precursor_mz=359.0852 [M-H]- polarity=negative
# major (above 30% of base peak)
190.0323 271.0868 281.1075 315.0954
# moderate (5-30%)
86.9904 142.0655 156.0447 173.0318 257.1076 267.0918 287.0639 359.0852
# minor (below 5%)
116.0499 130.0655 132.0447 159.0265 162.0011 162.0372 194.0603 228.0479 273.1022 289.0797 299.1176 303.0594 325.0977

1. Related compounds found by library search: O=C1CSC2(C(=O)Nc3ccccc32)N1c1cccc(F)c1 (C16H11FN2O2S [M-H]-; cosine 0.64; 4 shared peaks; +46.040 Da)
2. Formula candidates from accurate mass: C21H16N2O2S (-2.1 ppm), C14H21F4O2PS (-3.1 ppm), C13H14F6N2O3 (+4.5 ppm), C10H13FN8O6 (-4.8 ppm), C11H25N2O5PS2 (-4.9 ppm); 63 CHNOPSFCl formulas within 5 ppm
3. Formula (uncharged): C21H16N2O2S
4. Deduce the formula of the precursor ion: C21H15N2O2S-
5. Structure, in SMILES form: CC1SC2(C(=O)Nc3ccccc32)N(c2ccc3ccccc3c2)C1=O
6. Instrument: Orbitrap ID-X
7. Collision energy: 30% (normalized)
